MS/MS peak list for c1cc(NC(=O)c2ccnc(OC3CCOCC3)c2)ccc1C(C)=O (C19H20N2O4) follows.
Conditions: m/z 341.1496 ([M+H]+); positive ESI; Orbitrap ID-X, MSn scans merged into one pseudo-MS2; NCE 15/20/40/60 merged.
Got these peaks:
msms <- data.frame(mz = c(257.0920, 215.0815, 187.0865, 122.0234, 95.0364, 94.0286, 43.0178),
  intensity = c(999, 229, 84, 201, 117, 143, 179))
